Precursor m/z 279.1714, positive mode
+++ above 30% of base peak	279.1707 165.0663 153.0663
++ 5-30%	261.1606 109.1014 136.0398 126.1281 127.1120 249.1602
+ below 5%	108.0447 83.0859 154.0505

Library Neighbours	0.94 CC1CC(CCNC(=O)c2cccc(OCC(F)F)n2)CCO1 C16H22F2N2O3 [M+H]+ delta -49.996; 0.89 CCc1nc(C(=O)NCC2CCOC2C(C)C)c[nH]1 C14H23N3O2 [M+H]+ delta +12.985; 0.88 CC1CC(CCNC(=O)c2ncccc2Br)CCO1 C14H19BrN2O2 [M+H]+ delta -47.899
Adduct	[M+H]+
Formula	C15H22N2O3
Fragments	261.1606 C15H21N2O2+; 165.0663 C8H9N2O2+; 153.0663 C7H9N2O2+
Groups	amide; methoxy; pyridine
Smiles	COc1ccnc(C(=O)NCC2CCOC2C(C)C)c1
Instrument	Bruker timsTOF Pro 2
Collision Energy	20 eV
Ccs	166.3
